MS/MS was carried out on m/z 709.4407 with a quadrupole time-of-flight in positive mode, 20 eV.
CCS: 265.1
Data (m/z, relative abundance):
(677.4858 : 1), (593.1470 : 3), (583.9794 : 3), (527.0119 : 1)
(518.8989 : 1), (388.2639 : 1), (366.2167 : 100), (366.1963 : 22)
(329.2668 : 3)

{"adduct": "[2M+Na]+", "formula": "C20H29N3O2"}
